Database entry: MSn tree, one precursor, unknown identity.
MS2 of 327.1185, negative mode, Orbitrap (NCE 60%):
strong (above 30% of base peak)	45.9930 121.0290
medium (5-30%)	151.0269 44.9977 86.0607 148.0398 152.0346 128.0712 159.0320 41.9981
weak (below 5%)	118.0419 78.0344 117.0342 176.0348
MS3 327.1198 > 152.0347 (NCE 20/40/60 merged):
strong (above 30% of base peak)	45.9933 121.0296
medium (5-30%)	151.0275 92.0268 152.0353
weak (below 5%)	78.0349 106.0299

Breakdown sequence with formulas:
C14H19N2O7- -(C7H13NO4)-> C7H6NO3-
Adduct: [M+HCOO]-
Formula: C13H18N2O5
Class: Benzenoids / Benzene and substituted derivatives
Smiles: CC(C)C(=O)NC(CO)C(O)c1ccc([N+](=O)[O-])cc1
Name: Corynecin III
